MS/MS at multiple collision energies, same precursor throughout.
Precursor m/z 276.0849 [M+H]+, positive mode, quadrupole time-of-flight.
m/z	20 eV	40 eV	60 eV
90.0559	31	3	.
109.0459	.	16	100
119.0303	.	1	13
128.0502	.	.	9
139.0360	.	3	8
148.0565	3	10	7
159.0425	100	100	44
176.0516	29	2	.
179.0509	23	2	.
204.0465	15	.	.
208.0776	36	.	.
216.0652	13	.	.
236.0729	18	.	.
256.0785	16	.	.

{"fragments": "256.0785 C12H12F2NO3+, 236.0729 C12H11FNO3+, 216.0652 C12H10NO3+, 159.0425 C8H6F3+, 90.0559 C3H8NO2+", "formula": "C12H12F3NO3", "smiles": "COC(=O)CNC(=O)Cc1ccccc1C(F)(F)F"}
